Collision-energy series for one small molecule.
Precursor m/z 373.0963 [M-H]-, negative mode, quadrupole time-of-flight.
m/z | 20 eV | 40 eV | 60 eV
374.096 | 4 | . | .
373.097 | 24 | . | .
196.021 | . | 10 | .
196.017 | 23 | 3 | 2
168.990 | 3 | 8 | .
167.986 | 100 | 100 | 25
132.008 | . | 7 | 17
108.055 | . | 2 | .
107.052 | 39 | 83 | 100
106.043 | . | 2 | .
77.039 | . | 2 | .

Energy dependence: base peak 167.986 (C7H3ClNO2-) at low CE -> 107.052 (C7H7O-) at high CE.
Q: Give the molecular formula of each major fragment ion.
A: 196.017 C9H7ClNO2-; 167.986 C7H3ClNO2-; 132.008 C7H2NO2-; 107.052 C7H7O-
Q: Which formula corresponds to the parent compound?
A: C19H19ClN2O4
Q: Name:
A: 3-(6-chloro-2-oxo-2,3-dihydro-1,3-benzoxazol-3-yl)-N-[2-(4-methylphenoxy)ethyl]propanamide
Q: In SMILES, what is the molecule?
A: Cc1ccc(OCCNC(=O)CCn2c(=O)oc3cc(Cl)ccc32)cc1
